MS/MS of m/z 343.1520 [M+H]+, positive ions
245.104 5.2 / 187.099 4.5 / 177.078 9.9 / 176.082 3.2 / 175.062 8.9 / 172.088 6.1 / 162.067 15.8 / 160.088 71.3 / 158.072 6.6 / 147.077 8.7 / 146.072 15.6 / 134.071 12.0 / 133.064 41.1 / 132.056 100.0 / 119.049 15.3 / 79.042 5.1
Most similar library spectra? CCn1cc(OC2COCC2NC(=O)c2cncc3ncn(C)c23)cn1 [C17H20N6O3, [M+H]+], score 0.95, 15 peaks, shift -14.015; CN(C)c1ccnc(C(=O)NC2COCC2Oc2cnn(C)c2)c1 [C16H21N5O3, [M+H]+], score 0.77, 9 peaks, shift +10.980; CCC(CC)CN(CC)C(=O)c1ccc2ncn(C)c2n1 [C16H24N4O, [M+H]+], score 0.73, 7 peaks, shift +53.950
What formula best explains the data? C16H18N6O3
Number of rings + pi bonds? 11
List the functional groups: amide; pyridine; imidazole; pyrazole
What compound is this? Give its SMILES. Cn1cc(OC2COCC2NC(=O)c2cncc3ncn(C)c23)cn1
Instrument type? Bruker timsTOF Pro 2
CE: 60 eV
Collision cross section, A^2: 179.8
